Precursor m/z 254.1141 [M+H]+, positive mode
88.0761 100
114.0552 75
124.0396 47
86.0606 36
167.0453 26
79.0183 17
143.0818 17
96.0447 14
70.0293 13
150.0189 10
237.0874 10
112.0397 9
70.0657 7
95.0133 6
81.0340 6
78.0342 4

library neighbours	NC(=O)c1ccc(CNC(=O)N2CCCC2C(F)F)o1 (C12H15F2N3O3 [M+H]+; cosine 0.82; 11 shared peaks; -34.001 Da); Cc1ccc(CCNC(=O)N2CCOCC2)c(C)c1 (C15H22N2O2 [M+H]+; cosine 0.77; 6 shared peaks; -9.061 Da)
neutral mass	253.1063
formula	C11H15N3O4
fragments	167.0453 C7H7N2O3+; 143.0818 C6H11N2O2+; 124.0396 C6H6NO2+; 114.0552 C5H8NO2+; 96.0447 C5H6NO+; 88.0761 C4H10NO+; 86.0606 C4H8NO+; 79.0183 C5H3O+
smiles	NC(=O)c1ccc(CNC(=O)N2CCOCC2)o1
name	N-[(5-carbamoylfuran-2-yl)methyl]morpholine-4-carboxamide
instrument	Bruker timsTOF Pro 2
collision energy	20/40/60 eV combined
ccs	157.2
